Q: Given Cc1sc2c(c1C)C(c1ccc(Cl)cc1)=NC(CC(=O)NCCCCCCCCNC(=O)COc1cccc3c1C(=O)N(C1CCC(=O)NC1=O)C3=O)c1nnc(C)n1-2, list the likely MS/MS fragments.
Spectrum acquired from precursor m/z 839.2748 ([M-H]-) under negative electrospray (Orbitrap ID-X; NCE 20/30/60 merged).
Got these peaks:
135.0273:4 147.0086:6 162.0195:16 174.0193:4 176.0350:36 188.0349:17 201.0301:3 202.0142:10 202.0504:7 230.0451:22 273.0508:100 285.0244:3 287.0663:11 300.0244:5 339.0461:4 340.0542:4 355.0779:8 414.2031:4 457.2084:3 839.2735:10
